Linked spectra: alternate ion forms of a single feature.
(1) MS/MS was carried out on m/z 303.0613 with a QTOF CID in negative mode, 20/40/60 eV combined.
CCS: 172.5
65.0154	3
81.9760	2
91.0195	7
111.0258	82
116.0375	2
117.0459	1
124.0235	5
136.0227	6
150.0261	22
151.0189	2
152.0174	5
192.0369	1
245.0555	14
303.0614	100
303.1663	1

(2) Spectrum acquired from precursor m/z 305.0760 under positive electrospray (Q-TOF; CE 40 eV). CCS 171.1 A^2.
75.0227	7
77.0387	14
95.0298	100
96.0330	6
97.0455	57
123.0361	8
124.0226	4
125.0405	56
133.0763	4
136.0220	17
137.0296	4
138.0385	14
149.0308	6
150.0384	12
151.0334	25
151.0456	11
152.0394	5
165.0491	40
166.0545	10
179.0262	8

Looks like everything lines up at 304.0686 from 303.0613 as [M-H]-, 304.0687 from 305.0760 as [M+H]+ neutral.
Q: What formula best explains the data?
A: C15H13FN2O2S
Q: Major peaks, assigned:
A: from the [M-H]- precursor, 245.0555 C13H10FN2S-; 150.0261 C7H6N2S-; 136.0227 C7H6NS-; 111.0258 C6H4FO-; 91.0195 C6H3O-
Q: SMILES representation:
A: Cc1sc(NC(=O)COc2ccc(F)cc2)c(C#N)c1C
